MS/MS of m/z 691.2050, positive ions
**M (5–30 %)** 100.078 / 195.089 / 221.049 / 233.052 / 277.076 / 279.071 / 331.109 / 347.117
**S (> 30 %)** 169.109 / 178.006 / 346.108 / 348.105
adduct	[2M+H]+
formula	C16H16ClN5O2
fragments	178.006 C9H5ClNO+, 169.109 C7H13N4O+, 100.078 C5H10NO+
diagnostic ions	100.078 = methylene-morpholinium
groups	amide, benzene ring, indole, morpholine, aryl chloride
smiles	C1C(Cn2ccnn2)OCCN1C(=O)c1cc2cc(Cl)ccc2[nH]1
name	5-chloro-2-{2-[(1H-1,2,3-triazol-1-yl)methyl]morpholine-4-carbonyl}-1H-indole
instrument	Bruker timsTOF Pro 2
collision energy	40 eV
ccs	243.9
